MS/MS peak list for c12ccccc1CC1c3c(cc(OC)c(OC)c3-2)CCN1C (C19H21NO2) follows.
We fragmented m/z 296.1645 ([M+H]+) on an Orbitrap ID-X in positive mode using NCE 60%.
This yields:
250.099 (251, C17H14O2+), 235.076 (999, C16H11O2+), 234.104 (409, C17H14O+), 221.096 (185, C16H13O+), 221.060 (142, C15H9O2+), 219.081 (458, C16H11O+), 218.073 (157, C16H10O+), 207.081 (366, C15H11O+), 203.086 (198, C16H11+), 191.086 (349, C15H11+), 190.078 (113, C15H10+), 179.086 (310, C14H11+)
